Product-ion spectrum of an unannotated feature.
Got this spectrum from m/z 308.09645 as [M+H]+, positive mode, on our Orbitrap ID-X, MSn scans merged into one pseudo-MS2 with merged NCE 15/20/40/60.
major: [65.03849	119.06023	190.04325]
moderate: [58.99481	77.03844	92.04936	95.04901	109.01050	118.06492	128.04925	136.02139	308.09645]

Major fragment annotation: 190.04325 C9H8N3S+, 119.06023 C7H7N2+, 92.04936 C6H6N+
Determine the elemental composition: C16H13N5S
DBE: 13
Elucidated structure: c1ccc(Nc2nnc(Cn3cnc4ccccc43)s2)cc1
